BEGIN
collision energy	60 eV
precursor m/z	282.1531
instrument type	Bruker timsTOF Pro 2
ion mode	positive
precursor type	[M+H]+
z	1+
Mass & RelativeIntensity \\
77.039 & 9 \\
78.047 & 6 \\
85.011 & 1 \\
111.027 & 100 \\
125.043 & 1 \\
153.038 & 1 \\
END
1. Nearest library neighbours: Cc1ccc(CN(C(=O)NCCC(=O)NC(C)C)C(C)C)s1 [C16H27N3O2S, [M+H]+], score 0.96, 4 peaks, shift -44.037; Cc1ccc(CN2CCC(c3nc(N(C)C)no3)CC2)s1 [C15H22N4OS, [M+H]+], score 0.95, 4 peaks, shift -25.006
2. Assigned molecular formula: C15H23NO2S
3. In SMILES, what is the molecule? CCC1(NC(=O)CCc2ccc(C)s2)CCOCC1
